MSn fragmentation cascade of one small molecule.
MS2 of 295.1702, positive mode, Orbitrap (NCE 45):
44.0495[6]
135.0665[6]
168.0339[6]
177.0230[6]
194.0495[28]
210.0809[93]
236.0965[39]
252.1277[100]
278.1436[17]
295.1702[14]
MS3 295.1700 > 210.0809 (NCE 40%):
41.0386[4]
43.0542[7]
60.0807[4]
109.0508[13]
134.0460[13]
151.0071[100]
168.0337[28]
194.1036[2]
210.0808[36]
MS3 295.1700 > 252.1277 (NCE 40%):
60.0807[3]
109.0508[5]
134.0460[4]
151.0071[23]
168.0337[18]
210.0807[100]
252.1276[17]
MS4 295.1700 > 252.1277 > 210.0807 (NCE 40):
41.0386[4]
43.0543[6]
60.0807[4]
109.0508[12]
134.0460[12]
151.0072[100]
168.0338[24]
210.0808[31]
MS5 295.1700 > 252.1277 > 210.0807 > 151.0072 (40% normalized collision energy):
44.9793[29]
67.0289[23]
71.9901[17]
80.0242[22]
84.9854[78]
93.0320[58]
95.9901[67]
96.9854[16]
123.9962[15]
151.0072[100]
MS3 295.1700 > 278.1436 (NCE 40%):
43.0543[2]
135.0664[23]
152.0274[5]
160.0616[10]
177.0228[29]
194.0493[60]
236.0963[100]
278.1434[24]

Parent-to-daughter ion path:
C13H23N6S+ -(C5H11N)-> C8H12N5S+
C13H23N6S+ -(C2H5N)-> C11H18N5S+ -(C3H6)-> C8H12N5S+ -(C3H9N)-> C5H3N4S+
C13H23N6S+ -(H3N)-> C13H20N5S+
adduct: [M+H]+
formula: C13H22N6S
smiles: C(CC)Sc1nc(NCCC)c2cnn(CCN)c2n1
